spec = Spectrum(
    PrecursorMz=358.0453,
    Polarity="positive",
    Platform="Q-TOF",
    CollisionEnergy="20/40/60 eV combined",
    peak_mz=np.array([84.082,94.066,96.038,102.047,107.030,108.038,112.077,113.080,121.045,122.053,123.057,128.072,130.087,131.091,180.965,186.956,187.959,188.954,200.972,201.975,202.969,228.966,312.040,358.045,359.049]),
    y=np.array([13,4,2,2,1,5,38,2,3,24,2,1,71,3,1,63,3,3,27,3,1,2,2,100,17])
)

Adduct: [M+H]+
Formula: C15H17BrFNO3
Groups: carboxylic acid, amide, benzene ring, piperidine, aryl fluoride, aryl bromide
Smiles: O=C(O)C1CCN(C(=O)CCc2ccc(Br)cc2F)CC1
